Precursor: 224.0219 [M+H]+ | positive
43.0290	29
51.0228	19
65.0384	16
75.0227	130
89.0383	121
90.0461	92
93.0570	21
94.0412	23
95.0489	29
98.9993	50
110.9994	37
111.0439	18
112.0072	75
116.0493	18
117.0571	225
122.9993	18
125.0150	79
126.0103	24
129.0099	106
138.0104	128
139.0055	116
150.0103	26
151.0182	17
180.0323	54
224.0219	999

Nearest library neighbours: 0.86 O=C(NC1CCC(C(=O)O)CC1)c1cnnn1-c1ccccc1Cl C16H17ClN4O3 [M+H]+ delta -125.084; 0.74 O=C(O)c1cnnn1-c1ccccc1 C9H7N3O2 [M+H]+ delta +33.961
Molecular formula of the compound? C9H6ClN3O2
Which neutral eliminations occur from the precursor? CO2 (carbon dioxide) to 180.0323
Diagnostic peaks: 125.0150 = chlorobenzyl
Structure, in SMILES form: O=C(O)c1cnnn1-c1ccccc1Cl
Instrument: Orbitrap ID-X, MSn scans merged into one pseudo-MS2
Which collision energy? NCE 20/40/45/60 merged
